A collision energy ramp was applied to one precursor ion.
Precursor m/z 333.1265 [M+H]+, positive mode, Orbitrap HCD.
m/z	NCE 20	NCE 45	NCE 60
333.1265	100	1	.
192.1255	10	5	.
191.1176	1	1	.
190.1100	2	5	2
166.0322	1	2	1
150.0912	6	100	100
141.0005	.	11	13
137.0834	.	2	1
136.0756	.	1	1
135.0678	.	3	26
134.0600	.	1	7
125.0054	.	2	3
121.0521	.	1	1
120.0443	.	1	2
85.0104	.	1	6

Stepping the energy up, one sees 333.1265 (C17H21N2O3S+) lose its lead to 150.0912 (C9H12NO+).
Fragments: 192.1255 C11H16N2O+; 150.0912 C9H12NO+; 141.0005 C6H5O2S+; 135.0678 C8H9NO+
Formula: C17H20N2O3S
Smiles: O(C)c1ccccc1N1CCN(Cc2ccsc2C(=O)O)CC1
